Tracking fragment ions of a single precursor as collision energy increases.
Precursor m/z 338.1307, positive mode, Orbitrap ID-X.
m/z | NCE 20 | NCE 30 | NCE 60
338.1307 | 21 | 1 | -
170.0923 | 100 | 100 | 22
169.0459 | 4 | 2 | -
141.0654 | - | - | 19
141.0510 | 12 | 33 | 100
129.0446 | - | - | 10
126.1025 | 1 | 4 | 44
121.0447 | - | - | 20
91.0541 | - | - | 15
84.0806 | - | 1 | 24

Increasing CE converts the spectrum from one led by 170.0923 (C7H12N3O2+) to one led by 141.0510 (C8H7F2+).
1. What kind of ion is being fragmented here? [M+H]+
2. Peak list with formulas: 170.0923 C7H12N3O2+, 141.0654 C6H9N2O2+, 141.0510 C8H7F2+, 126.1025 C6H12N3+, 121.0447 C8H6F+, 91.0541 C7H7+, 84.0806 C5H10N+
3. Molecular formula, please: C16H17F2N3O3
4. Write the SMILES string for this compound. O=C(CCc1cccc(F)c1F)N1CCCC(c2n[nH]c(=O)o2)C1
